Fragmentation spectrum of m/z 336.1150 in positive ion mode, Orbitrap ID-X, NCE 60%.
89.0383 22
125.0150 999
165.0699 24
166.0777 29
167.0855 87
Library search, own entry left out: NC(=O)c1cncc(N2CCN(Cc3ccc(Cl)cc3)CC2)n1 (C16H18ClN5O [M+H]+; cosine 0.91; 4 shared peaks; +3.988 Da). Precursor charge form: [M+H]+. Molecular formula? C21H18ClNO. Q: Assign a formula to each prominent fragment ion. 167.0855 C13H11+; 125.0150 C7H6Cl+. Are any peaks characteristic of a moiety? 125.0150 = chlorobenzyl. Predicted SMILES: O=C(NCc1ccccc1Cl)C(c1ccccc1)c1ccccc1.
